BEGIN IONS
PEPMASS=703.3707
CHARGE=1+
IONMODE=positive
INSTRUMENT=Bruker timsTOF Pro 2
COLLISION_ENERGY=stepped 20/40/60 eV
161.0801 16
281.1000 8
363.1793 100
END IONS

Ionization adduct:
[2M+Na]+
What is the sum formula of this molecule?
C19H24N4O2
Compound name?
2-(cyclohexyloxy)-N-[(4-cyclopropyl-4H-1,2,4-triazol-3-yl)methyl]benzamide
What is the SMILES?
O=C(NCc1nncn1C1CC1)c1ccccc1OC1CCCCC1
